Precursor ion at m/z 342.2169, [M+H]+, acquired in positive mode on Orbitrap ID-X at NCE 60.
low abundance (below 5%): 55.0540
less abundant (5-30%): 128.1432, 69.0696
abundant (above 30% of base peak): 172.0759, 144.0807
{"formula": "C20H27N3O2", "smiles": "N1(C(=O)NCc2cc3ccccc3n(C)c2=O)CCCC(C(C)C)C1"}
